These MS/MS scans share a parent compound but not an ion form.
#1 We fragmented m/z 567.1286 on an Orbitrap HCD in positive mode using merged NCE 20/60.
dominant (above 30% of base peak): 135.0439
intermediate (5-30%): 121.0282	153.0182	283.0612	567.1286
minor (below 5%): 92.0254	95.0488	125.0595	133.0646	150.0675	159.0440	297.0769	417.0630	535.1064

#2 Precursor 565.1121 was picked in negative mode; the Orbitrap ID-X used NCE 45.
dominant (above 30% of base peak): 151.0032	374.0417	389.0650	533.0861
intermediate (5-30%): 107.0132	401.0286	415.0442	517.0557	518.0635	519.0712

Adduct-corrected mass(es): 566.1213 from 567.1286 as [M+H]+; 566.1194 from 565.1121 as [M-H]-.
Deduce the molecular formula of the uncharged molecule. C32H22O10
Fragmentation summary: from the [M+H]+ precursor, 283.0612 C16H11O5+; 153.0182 C7H5O4+; 135.0439 C8H7O2+; 95.0488 C6H7O+
Chemical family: Phenylpropanoids and polyketides > Flavonoids > Biflavonoids and polyflavonoids
What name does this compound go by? Isoginkgetin
Which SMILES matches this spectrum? c1c(-c2ccc(OC)c(-c3c(O)cc(O)c4c(=O)cc(-c5ccc(OC)cc5)oc34)c2)oc2cc(O)cc(O)c2c1=O
Q: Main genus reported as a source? Ginkgo
